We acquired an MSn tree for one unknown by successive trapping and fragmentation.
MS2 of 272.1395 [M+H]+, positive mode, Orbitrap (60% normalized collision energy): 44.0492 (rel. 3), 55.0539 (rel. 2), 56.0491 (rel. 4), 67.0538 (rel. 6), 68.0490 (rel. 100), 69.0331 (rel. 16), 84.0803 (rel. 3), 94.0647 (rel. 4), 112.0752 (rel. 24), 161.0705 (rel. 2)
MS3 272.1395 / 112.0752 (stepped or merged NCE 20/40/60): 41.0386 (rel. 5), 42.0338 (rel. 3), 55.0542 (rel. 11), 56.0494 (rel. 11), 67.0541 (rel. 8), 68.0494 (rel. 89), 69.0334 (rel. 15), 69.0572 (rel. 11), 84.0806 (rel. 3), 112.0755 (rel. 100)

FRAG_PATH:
C15H18N3O2+, minus C9H8N2O gives C6H10NO+
1. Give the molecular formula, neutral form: C15H17N3O2
2. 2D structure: c1ccc(NC(=O)CC2CCNC2)cc1-c1cnco1
